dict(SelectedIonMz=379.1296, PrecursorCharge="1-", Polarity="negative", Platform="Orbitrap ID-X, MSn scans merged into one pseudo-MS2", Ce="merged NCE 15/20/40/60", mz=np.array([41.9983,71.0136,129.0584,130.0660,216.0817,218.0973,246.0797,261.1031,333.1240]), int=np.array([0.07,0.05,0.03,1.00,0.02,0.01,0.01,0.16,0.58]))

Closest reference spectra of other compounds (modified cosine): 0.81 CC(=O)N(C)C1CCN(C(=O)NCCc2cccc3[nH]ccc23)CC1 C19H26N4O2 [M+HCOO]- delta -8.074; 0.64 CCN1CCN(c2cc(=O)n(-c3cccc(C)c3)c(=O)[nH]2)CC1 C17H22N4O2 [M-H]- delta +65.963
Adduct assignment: [M+HCOO]-
What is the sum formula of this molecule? C20H18N2O3
Formula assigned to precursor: C21H19N2O5-
Which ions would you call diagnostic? 41.9983 = cyanate
Which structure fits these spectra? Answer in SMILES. Cc1[nH]c2ccccc2c1C1c2ccccc2C(=O)N1CCC(=O)O
